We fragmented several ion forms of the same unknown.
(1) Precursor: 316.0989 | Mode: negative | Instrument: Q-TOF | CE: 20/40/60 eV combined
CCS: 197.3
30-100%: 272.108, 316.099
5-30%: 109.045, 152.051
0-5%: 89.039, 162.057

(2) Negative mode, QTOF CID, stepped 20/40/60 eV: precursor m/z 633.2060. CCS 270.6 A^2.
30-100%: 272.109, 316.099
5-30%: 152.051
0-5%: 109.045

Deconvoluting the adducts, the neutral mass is 317.1062 from 316.0989 as [M-H]-; 317.1066 from 633.2060 as [2M-H]-.
Elemental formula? C17H16FNO4. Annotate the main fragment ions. from the [2M-H]- precursor, 316.099 C17H15FNO4-, 272.109 C16H15FNO2-, 152.051 C8H7FNO-, 109.045 C7H6F-. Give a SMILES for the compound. COCc1cc(NC(=O)c2cc(F)ccc2C)cc(C(=O)O)c1.
